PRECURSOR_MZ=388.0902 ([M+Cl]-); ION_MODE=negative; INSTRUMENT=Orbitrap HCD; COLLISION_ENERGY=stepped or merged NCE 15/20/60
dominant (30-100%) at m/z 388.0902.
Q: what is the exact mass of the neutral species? 353.1198. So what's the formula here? C19H19N3O2S.
